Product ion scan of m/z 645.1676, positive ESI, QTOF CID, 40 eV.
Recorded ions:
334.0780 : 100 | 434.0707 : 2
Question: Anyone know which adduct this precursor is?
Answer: [2M+Na]+
Question: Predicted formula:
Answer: C14H12F3N3O2
